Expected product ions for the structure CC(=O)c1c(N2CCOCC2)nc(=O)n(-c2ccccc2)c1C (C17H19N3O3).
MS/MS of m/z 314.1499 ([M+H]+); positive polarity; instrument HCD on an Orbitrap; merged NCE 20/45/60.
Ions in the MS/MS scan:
• m_z:43.0177; rel_int:5
• m_z:70.0284; rel_int:5
• m_z:118.0648; rel_int:20
• m_z:136.0755; rel_int:4
• m_z:177.0657; rel_int:3
• m_z:178.0862; rel_int:2
• m_z:179.0815; rel_int:7
• m_z:185.0709; rel_int:4
• m_z:221.0919; rel_int:16
• m_z:314.1498; rel_int:100
